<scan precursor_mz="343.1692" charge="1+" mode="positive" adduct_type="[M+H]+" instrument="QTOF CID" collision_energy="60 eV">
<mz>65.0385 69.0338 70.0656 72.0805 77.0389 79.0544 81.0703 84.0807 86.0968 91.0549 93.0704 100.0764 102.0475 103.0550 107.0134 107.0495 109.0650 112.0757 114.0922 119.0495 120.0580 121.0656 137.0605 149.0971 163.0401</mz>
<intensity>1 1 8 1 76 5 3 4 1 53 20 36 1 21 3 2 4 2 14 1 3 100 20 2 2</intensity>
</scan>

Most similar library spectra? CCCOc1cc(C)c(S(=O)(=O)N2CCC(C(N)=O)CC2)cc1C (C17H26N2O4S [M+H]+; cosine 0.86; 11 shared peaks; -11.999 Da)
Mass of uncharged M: 342.1613
Anyone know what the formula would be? C16H26N2O4S
Annotate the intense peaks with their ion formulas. 121.0656 C8H9O+; 91.0549 C7H7+; 77.0389 C6H5+
Fingerprint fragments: 100.0764 = methylene-morpholinium, 77.0389 = phenyl
Double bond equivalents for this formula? 5
Structure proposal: CCOc1cc(C)c(S(=O)(=O)NCCN2CCOCC2)cc1C
Identified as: 4-ethoxy-2,5-dimethyl-N-[2-(morpholin-4-yl)ethyl]benzene-1-sulfonamide
